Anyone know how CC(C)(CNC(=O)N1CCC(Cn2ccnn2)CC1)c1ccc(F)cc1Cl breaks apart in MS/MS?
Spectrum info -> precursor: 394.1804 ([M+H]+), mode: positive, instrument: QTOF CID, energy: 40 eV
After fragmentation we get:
intense | 98.097 [C6H12N+]; 97.040 [C4H5N2O+]
moderate | 165.103; 193.109 [C9H13N4O+]; 167.129 [C8H15N4+]; 96.081 [C6H10N+]; 81.070 [C6H9+]; 124.076 [C7H10NO+]
faint | 143.006; 139.123 [C8H15N2+]; 79.054 [C6H7+]; 110.097 [C7H12N+]; 70.040 [C2H4N3+]; 156.985
Ion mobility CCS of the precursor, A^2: 182.3
